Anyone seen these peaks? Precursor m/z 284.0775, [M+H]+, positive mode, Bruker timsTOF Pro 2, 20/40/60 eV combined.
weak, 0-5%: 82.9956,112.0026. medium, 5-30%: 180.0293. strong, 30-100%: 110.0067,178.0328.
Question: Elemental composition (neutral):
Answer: C13H17NO2S2
Question: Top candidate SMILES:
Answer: CCCCS(=O)Cc1nc(-c2ccsc2)oc1C
